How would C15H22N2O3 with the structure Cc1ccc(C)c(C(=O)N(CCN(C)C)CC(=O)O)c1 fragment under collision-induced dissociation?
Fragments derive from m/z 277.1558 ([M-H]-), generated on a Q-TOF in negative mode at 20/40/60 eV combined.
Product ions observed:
major	105.0709,162.0925,188.1081,231.1510,233.1656,277.1573
moderate	131.0864,160.0759,160.1127,161.0860,172.0762,173.0850,186.0915,215.1571
minor	145.0536,159.0709
Collision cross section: 173.3
